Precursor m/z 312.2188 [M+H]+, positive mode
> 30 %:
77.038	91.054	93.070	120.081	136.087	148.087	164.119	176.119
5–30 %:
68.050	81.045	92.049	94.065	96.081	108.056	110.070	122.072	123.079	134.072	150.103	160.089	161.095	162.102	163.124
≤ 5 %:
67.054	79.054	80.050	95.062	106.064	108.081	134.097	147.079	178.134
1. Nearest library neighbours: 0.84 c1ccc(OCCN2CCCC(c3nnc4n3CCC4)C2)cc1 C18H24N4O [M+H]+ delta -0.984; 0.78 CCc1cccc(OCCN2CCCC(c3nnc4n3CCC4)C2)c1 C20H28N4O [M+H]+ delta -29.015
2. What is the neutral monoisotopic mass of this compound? 311.2110
3. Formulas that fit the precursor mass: C18H25N5 (+1.7 ppm), C10H29N7O2S (+3.8 ppm), C12H27F2N5O2 (-5.6 ppm), C13H31FN3O2P (-7.3 ppm), C14H31ClFN3O (-7.9 ppm); 13 CHNOPSFCl formulas within 10 ppm
4. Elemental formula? C18H25N5
5. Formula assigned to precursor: C18H26N5+
6. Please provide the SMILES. CCc1ccc(CN2CCCC(c3nnc4n3CCC4)C2)nc1
7. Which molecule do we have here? 5-ethyl-2-[(3-{5H,6H,7H-pyrrolo[2,1-c][1,2,4]triazol-3-yl}piperidin-1-yl)methyl]pyridine
8. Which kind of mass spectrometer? Bruker timsTOF Pro 2
9. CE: 60 eV
10. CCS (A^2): 175.6
